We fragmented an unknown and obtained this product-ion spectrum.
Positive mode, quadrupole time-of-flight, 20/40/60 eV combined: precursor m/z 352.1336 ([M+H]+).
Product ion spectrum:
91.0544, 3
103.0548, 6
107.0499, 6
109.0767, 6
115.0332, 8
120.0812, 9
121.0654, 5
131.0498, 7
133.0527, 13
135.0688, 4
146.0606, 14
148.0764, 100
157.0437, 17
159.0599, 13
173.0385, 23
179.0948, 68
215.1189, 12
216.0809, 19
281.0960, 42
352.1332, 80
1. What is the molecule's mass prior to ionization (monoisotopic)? 351.1253
2. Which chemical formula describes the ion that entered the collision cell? C16H22N3O4S+
3. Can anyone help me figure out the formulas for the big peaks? 179.0948 C10H13NO2+; 157.0437 C6H9N2OS+; 148.0764 C9H10NO+
4. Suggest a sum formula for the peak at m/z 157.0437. C6H9N2OS+
5. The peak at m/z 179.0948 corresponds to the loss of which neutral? C6H9N2O2S
6. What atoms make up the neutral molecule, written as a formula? C16H21N3O4S
7. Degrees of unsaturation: 8
8. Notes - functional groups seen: phenol; sulfonamide; benzene ring; morpholine; imidazole
9. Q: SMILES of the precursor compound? CCn1cc(S(=O)(=O)N2CCOC(c3cccc(O)c3)C2)nc1C
